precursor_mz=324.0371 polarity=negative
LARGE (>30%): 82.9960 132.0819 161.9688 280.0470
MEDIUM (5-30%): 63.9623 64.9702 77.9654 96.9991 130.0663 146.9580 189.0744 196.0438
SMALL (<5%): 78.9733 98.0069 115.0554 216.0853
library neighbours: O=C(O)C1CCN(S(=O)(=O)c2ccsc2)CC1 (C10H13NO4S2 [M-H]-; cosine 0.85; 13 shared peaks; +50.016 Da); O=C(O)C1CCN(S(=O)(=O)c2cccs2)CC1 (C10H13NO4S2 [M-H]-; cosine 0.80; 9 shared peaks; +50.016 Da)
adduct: [M-H]-
neutral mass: 325.0442
formula: C14H15NO4S2
fragments: 280.0470 C13H14NO2S2-; 161.9688 C4H4NO2S2-; 146.9580 C4H3O2S2-; 132.0819 C9H10N-; 82.9960 C4H3S-
smiles: O=C(O)Cc1ccc(CCNS(=O)(=O)c2ccsc2)cc1
instrument: Orbitrap ID-X, MSn scans merged into one pseudo-MS2
collision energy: stepped or merged NCE 15/20/40/60
